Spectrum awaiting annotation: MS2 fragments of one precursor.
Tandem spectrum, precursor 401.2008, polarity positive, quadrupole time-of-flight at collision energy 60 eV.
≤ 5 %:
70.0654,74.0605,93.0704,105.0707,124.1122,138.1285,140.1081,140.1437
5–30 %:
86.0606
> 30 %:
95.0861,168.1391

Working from [M+H]+: M = 401.2008 - 1.0073 = 400.1935 Da.
Elemental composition C21H28N4O2S (+0.6 ppm, RDBE 10), picked from 96 formulas within 10 ppm.
Consistent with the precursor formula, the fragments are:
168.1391 C10H18NO+, loss of C11H11N3OS
138.1285 C9H16N+, loss of C12H13N3O2S
95.0861 C7H11+, loss of C14H18N4O2S
93.0704 C7H9+, loss of C14H20N4O2S
86.0606 C4H8NO+, loss of C17H21N3OS
74.0605 C3H8NO+, loss of C18H21N3OS
For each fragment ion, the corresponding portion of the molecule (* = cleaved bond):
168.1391 *CN1CCOC2(CCCCC2)C1
95.0861 *CC1(*)CCCCC1
93.0704 *c1ccc(C)cc1
The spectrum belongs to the C21H28N4O2S compound Cc1ccc(CNC(=O)c2nnc(CN3CCOC4(CCCCC4)C3)s2)cc1.
